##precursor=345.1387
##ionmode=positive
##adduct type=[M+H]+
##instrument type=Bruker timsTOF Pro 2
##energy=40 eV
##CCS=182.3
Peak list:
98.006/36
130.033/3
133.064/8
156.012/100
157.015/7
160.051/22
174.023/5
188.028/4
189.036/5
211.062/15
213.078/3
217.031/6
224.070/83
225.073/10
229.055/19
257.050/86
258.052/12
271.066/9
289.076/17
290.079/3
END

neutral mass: 344.1307
formula: C17H20N4O2S
fragments: 257.050 C12H9N4OS+; 229.055 C11H9N4S+; 160.051 C8H6N3O+; 156.012 C6H6NO2S+; 98.006 C4H4NS+
groups: amide, methoxy, benzene ring, imidazole, thiazole
smiles: COCc1nc(C(=O)Nc2nc3ccccc3n2C(C)(C)C)cs1
name: N-(1-tert-butyl-1H-1,3-benzodiazol-2-yl)-2-(methoxymethyl)-1,3-thiazole-4-carboxamide
